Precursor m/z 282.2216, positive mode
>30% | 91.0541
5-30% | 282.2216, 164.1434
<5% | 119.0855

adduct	[M+H]+
formula	C20H27N
diagnostic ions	91.0541 = benzyl/tropylium
class	Phenylpropylamines
smiles	CCN(CCCc1ccccc1)CCCc1ccccc1
name	Alverine
instrument	Orbitrap ID-X
collision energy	45% (normalized)
